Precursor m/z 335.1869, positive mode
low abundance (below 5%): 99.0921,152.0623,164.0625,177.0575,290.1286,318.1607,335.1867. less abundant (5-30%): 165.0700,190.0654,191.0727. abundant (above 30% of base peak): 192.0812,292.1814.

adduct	[M+H]+
formula	C20H22N4O
precursor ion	C20H23N4O+
fragments	292.1814 C19H22N3+, 192.0812 C14H10N+, 165.0700 C13H9+
smiles	N#Cc1ccccc1-c1ccc(CN2CCCN(C(N)=O)CC2)cc1
instrument	Bruker timsTOF Pro 2
collision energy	20/40/60 eV combined
ccs	178.8
